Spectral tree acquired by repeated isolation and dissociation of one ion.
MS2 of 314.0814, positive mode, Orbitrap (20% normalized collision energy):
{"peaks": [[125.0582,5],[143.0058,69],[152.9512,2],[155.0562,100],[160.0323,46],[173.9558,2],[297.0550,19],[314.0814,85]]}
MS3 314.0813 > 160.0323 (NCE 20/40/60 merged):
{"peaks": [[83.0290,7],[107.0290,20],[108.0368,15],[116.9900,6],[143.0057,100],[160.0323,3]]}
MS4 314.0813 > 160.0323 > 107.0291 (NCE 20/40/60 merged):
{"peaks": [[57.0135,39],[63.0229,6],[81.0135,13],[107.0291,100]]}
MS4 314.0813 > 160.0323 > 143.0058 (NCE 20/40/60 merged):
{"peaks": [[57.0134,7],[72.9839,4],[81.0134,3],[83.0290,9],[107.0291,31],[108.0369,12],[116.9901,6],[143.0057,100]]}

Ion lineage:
C12H14ClFN5O2+ -(C5H6N4O2)-> C7H8ClFN+ -(ClH4N)-> C7H4F+
C12H14ClFN5O2+ -(C5H6N4O2)-> C7H8ClFN+ -(H3N)-> C7H5ClF+
{"adduct": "[M+H]+", "formula": "C12H13ClFN5O2", "smiles": "C(=O)(NCCNCc1c(F)cccc1Cl)c1nonc1N"}
